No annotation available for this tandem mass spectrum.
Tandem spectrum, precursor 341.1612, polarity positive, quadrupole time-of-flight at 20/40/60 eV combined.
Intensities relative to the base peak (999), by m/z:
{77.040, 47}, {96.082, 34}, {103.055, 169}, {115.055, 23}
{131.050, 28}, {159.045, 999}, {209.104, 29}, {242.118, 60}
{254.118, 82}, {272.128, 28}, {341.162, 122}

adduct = [M+H]+
neutral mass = 340.1535
precursor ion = C18H21N4O3+
fragments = 254.118 C16H16NO2+, 242.118 C15H16NO2+, 159.045 C10H7O2+, 103.055 C8H7+, 96.082 C6H10N+, 77.040 C6H5+
diagnostic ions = 77.040 = phenyl
formula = C18H20N4O3
rdbe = 11
groups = amide, alcohol, benzene ring, piperidine, furan
smiles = Cc1c(C(=O)N2CCCC(O)(Cn3ccnn3)C2)oc2ccccc12
